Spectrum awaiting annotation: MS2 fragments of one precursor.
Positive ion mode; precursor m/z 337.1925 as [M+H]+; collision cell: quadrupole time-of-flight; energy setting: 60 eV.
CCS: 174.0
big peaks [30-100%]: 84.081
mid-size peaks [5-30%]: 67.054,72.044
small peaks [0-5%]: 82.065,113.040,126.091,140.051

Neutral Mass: 336.1849
Precursor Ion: C18H26FN2O3+
Fragments: 84.081 C5H10N+, 72.044 C3H6NO+, 67.054 C5H7+
Diagnostic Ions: 84.081 = tetrahydropyridinium (piperidine type)
Formula: C18H25FN2O3
Rdbe: 7
Groups: amide, aniline nitrogen, benzene ring, piperidine, aryl fluoride
Smiles: CC(=O)N1CCC(Nc2cc(F)ccc2OCC2CCCO2)CC1
Name: 1-[4-({5-fluoro-2-[(oxolan-2-yl)methoxy]phenyl}amino)piperidin-1-yl]ethan-1-one
